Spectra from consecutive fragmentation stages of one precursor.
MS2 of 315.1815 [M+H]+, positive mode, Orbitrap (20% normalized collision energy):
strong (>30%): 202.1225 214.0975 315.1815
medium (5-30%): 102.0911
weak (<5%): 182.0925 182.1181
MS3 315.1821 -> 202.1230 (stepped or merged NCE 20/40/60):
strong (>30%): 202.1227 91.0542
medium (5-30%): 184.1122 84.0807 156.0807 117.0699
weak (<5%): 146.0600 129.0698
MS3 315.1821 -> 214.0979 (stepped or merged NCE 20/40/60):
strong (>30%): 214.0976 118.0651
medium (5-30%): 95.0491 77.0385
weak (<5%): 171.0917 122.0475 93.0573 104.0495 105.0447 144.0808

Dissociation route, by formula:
C17H23N4O2+ -(C5H11NO)-> C12H12N3O+
{"formula": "C17H22N4O2", "smiles": "Cc1nn(-c2ccccc2)c(C)c1NC(=O)NCC1CCCO1"}
